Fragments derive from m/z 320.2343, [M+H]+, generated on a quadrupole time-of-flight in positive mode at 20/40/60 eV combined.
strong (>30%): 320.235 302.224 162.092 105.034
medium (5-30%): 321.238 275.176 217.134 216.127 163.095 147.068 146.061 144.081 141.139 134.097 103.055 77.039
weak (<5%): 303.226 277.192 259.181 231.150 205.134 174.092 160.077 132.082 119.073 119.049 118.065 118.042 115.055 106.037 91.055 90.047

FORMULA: C18H29N3O2
SMILES: CN(C)Cc1ccc(C(=O)N2CCN(CC(C)(C)O)CC2)cc1
